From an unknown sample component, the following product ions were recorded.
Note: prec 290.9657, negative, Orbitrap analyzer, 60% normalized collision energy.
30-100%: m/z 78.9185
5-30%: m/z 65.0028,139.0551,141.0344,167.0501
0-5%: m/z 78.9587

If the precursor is [M-H]-, then M = 290.9657 + 1.0073 = 291.9730 Da.
Elemental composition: C13H9BrO3, -1.8 ppm, RDBE 9.
Explaining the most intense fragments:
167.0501 C12H7O-, loss of CHBrO2
139.0551 C11H7-, loss of C2HBrO3
78.9185 Br-, loss of C13H8O3; bromide
Putative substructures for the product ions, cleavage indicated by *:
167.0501 *c1cc(-c2ccccc2)cc(*)c1O
So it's O=C(O)c1cc(-c2ccccc2)cc(Br)c1O, which fits C13H9BrO3.
